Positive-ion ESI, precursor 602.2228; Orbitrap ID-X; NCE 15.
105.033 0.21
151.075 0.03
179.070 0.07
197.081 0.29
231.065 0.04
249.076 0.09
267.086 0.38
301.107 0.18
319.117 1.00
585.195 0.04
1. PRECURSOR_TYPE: [M+NH4]+
2. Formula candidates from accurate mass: C30H32O12 (-0.7 ppm), C30H23F3N8O2 (-1.1 ppm), C23H35ClF2N4O7S (+1.1 ppm), C17H30F6N10O2S2 (-1.6 ppm); 373 CHNOPSFCl formulas within 5 ppm
3. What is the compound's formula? C30H32O12
4. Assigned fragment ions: 319.117 C17H19O6+, 267.086 C13H15O6+, 197.081 C10H13O4+
5. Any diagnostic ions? 105.033 = benzoyl
6. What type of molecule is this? Lipids and lipid-like molecules / Prenol lipids
7. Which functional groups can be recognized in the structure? ester, lactone, alcohol, glycoside, benzene ring
8. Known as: Benzoylalbiflorin
9. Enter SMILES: CC12CC(O)C3CC1(OC1OC(COC(=O)c4ccccc4)C(O)C(O)C1O)C3(COC(=O)c1ccccc1)C(=O)O2
10. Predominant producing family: Paeoniaceae
